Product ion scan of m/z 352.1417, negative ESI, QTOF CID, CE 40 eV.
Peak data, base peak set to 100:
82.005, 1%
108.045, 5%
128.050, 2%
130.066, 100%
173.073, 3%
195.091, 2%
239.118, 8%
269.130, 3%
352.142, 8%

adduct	[M-H]-
formula	C18H19N5O3
precursor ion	C18H18N5O3-
fragments	239.118 C15H15N2O-; 130.066 C9H8N-; 108.045 C6H6NO-
smiles	Cn1c(C(=O)N2CC3COCC3(c3nnc(N)o3)C2)cc2ccccc21
